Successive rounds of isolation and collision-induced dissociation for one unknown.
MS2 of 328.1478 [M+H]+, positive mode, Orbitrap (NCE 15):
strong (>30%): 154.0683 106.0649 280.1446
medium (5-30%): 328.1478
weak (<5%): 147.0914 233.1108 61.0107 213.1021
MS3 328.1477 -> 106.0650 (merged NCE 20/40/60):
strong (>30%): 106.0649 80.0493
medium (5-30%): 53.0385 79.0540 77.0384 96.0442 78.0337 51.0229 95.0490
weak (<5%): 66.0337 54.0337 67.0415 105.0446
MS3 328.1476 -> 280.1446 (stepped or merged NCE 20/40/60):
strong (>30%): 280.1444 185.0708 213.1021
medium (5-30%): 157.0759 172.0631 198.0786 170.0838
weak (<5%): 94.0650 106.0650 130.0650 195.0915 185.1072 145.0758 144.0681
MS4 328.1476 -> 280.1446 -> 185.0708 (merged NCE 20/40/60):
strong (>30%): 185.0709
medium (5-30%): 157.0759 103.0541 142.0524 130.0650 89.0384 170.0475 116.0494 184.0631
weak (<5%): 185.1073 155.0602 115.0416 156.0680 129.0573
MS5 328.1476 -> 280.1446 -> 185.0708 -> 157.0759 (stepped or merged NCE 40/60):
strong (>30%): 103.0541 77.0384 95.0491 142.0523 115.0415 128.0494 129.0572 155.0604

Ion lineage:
C18H22N3OS+ -(C11H14N2OS)-> C7H8N+
C18H22N3OS+ -(CH4S)-> C17H18N3O+ -(C6H9N)-> C11H9N2O+ -(CO)-> C10H9N2+
Question: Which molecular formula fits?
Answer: C18H21N3OS
Question: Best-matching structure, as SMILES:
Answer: c1cc2cc(NC(=O)C(CCSC)n3cccc3)ccc2n1C
